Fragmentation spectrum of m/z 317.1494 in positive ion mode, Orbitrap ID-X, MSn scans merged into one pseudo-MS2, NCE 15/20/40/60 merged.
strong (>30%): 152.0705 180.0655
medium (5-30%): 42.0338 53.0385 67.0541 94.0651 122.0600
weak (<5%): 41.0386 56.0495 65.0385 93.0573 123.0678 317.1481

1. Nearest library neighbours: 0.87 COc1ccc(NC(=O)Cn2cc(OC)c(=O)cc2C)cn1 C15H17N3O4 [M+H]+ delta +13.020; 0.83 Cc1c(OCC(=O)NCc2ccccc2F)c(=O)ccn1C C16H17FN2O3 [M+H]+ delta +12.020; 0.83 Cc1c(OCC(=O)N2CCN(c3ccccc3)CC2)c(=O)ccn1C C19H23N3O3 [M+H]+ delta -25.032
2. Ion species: [M+H]+
3. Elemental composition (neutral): C17H20N2O4
4. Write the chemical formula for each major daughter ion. 180.0655 C9H10NO3+, 152.0705 C8H10NO2+, 122.0600 C7H8NO+, 94.0651 C6H8N+, 67.0541 C5H7+, 65.0385 C5H5+, 42.0338 C2H4N+
5. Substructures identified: amide; methoxy; benzene ring; pyridine
6. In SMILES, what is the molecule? c1c(OC)c(=O)cc(C)n1CC(=O)NCc1ccccc1OC
